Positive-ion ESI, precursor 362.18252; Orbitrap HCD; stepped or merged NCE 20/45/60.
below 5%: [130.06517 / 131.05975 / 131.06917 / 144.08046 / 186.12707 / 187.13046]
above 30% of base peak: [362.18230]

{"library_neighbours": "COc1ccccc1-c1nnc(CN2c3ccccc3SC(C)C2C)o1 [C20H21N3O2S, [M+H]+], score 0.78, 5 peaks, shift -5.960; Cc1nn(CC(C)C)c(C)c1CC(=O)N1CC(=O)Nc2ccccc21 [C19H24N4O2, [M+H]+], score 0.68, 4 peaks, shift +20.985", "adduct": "[M+Na]+", "formula": "C20H25N3O2", "precursor_ion": "C20H25N3NaO2+", "fragments": "130.06517 C9H8N+", "groups": "amide; lactam; benzene ring", "smiles": "CCC(C)C(C(=O)NCCn1cccc1)N1Cc2ccccc2C1=O"}
